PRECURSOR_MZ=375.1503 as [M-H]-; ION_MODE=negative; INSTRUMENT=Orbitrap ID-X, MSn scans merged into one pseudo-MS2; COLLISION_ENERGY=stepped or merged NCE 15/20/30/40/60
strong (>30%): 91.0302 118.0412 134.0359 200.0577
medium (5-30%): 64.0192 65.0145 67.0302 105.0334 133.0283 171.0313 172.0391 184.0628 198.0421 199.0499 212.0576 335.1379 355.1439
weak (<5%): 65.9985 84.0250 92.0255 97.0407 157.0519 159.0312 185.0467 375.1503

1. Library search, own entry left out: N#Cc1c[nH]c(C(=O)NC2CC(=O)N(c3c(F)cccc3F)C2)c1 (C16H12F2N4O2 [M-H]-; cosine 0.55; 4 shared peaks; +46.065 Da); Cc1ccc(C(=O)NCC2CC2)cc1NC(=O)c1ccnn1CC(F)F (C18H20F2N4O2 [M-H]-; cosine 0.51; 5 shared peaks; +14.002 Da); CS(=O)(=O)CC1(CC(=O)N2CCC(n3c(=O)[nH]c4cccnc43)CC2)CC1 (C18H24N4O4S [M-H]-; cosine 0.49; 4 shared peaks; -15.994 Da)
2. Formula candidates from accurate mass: C16H18F2N8O (+1.1 ppm), C15H22F6N2O2 (-2.6 ppm), C16H29N2O4PS (-2.6 ppm), C10H28N6O5S2 (+3.5 ppm); 52 CHNOPSFCl formulas within 5 ppm
3. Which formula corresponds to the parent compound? C16H18F2N8O
4. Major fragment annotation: 335.1379 C16H15N8O-; 212.0576 C10H6N5O-; 200.0577 C9H6N5O-; 184.0628 C9H6N5-; 134.0359 C6H4N3O-; 91.0302 C5H3N2-; 67.0302 C3H3N2-; 65.0145 C3HN2-
5. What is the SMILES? O=C(Nc1cnn(Cc2nnc3n2CCCC3)c1)c1ccnn1CC(F)F
